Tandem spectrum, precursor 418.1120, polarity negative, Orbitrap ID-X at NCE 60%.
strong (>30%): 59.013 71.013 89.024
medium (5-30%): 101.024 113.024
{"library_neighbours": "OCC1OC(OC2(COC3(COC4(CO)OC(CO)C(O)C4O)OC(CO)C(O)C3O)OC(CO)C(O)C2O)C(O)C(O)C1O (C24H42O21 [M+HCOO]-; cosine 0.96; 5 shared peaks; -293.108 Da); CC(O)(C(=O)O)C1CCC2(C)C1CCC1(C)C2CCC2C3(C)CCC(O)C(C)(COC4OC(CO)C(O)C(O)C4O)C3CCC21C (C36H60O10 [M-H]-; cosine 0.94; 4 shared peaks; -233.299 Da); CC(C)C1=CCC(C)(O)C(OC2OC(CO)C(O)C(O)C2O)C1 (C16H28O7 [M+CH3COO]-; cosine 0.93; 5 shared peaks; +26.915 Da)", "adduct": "[M+Cl]-", "formula": "C14H25NO11", "fragments": "89.024 C3H5O3-, 71.013 C3H3O2-, 59.013 C2H3O2-", "class": "Organooxygen compounds", "groups": "amide, alcohol, glycoside", "name": "N-acetyllactosamine", "smiles": "CC(=O)NC1C(O)OC(CO)C(OC2OC(CO)C(O)C(O)C2O)C1O"}
